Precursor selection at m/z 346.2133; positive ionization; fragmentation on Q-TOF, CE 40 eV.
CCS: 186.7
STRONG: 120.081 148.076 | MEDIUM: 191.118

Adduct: [M+H]+
Formula: C19H27N3O3
Fragments: 191.118 C11H15N2O+, 148.076 C9H10NO+, 120.081 C8H10N+
Smiles: CNC(=O)c1ccc(CN(C)CC(=O)N2CCOCC2C2CC2)cc1
